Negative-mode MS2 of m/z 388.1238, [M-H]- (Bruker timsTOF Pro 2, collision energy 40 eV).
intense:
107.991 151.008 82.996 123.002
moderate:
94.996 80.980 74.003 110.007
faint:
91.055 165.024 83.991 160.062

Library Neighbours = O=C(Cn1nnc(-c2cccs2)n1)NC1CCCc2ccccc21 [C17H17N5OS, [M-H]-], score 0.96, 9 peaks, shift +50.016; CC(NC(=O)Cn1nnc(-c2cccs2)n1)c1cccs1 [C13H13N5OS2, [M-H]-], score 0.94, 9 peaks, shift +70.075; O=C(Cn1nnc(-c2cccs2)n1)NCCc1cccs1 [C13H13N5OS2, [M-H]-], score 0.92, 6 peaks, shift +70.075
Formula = C21H19N5OS
Precursor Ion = C21H18N5OS-
Smiles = O=C(Cn1nnc(-c2cccs2)n1)NC(Cc1ccccc1)c1ccccc1
